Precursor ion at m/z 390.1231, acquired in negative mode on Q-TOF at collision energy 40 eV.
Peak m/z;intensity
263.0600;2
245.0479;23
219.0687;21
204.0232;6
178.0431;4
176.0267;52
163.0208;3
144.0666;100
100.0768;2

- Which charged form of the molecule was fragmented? [M-H]-
- Anyone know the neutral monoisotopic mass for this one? 391.1299
- Looking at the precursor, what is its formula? C19H21ClN3O4-
- MS2 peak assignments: 245.0479 C13H10ClN2O-; 219.0687 C12H12ClN2-; 176.0267 C10H7ClN-; 144.0666 C6H10NO3-
- Annotate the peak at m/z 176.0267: C10H7ClN-
- Lost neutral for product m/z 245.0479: C6H11NO3
- What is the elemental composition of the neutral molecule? C19H22ClN3O4
- How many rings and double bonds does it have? 10
- Structural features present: carboxylic acid, amide, benzene ring, morpholine, pyrazole, aryl chloride
- Which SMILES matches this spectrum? C(C(=O)N1CCOC(CC(=O)O)C1)c1c(C)nn(-c2ccc(Cl)cc2)c1C
